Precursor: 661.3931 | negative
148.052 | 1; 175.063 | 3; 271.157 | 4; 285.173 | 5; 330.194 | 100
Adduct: [2M-H]-
Neutral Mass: 331.2008
Formula: C17H25N5O2
Fragments: 330.194 C17H24N5O2-; 285.173 C16H21N4O-; 271.157 C15H19N4O-
Rdbe: 8
Smiles: C(N)(=O)CN(CCC1CCCCC1)Cc1cc(=O)n2nccc2[nH]1
Instrument: Bruker timsTOF Pro 2
Collision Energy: 20/40/60 eV combined
Ccs: 257.7
